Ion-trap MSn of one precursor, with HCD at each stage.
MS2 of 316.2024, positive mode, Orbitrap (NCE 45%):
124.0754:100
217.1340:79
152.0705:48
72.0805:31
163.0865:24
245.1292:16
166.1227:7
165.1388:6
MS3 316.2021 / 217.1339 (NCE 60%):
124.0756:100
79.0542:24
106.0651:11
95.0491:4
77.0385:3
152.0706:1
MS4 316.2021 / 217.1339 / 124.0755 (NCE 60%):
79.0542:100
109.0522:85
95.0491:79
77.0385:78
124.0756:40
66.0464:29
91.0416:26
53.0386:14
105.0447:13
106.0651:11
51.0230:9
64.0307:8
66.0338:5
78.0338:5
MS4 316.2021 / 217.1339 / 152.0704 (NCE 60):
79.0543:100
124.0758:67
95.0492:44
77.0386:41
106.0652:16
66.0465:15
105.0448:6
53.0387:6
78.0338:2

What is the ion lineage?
C18H26N3O2+, minus C5H9NO gives C13H17N2O+, minus C6H7N gives C7H10NO+
ADDUCT: [M+H]+
FORMULA: C18H25N3O2
SMILES: CCc1ccnc(C(=O)N2CCC(C(=O)N3CCCC3)CC2)c1
